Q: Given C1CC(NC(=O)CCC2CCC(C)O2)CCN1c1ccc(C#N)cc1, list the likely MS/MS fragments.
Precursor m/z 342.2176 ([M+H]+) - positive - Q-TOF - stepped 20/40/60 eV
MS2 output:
mz 342.218, RelativeIntensity 100, annotation C20H28N3O2+
mz 185.108, RelativeIntensity 55, annotation C12H13N2+
mz 81.070, RelativeIntensity 47, annotation C6H9+
mz 95.086, RelativeIntensity 40, annotation C7H11+
mz 141.091, RelativeIntensity 40, annotation C8H13O2+
mz 123.081, RelativeIntensity 37, annotation C8H11O+
mz 202.134, RelativeIntensity 19, annotation C12H16N3+
mz 324.207, RelativeIntensity 13, annotation C20H26N3O+
mz 79.054, RelativeIntensity 12, annotation C6H7+
mz 131.061, RelativeIntensity 11, annotation C8H7N2+
mz 129.045, RelativeIntensity 8, annotation C8H5N2+
mz 157.077, RelativeIntensity 8, annotation C10H9N2+
mz 67.055, RelativeIntensity 7, annotation C5H7+
mz 183.093, RelativeIntensity 5, annotation C12H11N2+
mz 85.028, RelativeIntensity 5, annotation C4H5O2+
mz 93.070, RelativeIntensity 5, annotation C7H9+
Collision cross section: 189.0
